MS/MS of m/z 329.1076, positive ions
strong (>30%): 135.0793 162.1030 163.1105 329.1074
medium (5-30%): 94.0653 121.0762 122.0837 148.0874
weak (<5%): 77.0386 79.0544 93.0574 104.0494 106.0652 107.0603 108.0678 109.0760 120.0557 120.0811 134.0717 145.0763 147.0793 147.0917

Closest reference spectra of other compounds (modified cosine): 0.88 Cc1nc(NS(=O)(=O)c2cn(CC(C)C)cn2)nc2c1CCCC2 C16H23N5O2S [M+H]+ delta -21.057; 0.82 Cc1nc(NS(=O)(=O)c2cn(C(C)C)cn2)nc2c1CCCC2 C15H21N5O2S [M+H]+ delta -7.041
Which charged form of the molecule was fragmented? [M+H]+
Formulas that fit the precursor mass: C16H16N4O2S (+2.8 ppm), C11H19F6O2P (-7.2 ppm), C8H15ClF2N8O2 (+8.7 ppm), C10H21N2O8P (-9.8 ppm); 72 CHNOPSFCl formulas within 10 ppm
Predicted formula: C16H16N4O2S
Identify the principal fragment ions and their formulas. 162.1030 C9H12N3+; 148.0874 C8H10N3+; 134.0717 C7H8N3+; 122.0837 C7H10N2+; 121.0762 C7H9N2+
Name: 4-cyano-N-(4-methyl-5,6,7,8-tetrahydroquinazolin-2-yl)benzene-1-sulfonamide
SMILES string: Cc1nc(NS(=O)(=O)c2ccc(C#N)cc2)nc2c1CCCC2
Which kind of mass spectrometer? Bruker timsTOF Pro 2
CE: 20/40/60 eV combined
Collision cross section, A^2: 180.3
